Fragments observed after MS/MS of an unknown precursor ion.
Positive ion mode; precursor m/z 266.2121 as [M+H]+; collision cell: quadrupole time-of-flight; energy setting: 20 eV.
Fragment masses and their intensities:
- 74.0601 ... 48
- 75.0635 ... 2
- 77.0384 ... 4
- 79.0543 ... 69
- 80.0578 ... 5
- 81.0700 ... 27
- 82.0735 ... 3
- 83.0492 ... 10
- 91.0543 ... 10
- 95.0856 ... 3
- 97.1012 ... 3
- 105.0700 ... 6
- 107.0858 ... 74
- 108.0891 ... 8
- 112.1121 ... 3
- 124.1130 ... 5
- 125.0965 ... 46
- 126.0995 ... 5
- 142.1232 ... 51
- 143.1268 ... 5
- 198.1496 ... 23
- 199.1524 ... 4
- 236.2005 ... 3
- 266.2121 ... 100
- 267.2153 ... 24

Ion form [M+H]+; neutral M computed as 266.2121 - 1.0073 = 265.2048.
My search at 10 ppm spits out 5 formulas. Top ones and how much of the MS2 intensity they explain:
C9H27N7S -0.2 ppm, 7%
C13H28FNO3 -1.9 ppm, 11%
C16H27NO2 +2.4 ppm, 87%
C9H24FN7O +8.2 ppm, 24%
Final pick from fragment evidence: C16H27NO2, at +2.4 ppm, RDBE 4.
Formulas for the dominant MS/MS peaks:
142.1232 C8H16NO+, loss of C8H12O
125.0965 C8H13O+, loss of C8H15NO
107.0858 C8H11+, loss of C8H17NO2
79.0543 C6H7+, loss of C10H21NO2
74.0601 C3H8NO+, loss of C13H20O
Thus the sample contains 3-cyclopentyl-N-(2-cyclopropyloxan-4-yl)propanamide (C16H27NO2), drawn as O=C(CCC1CCCC1)NC1CCOC(C2CC2)C1.
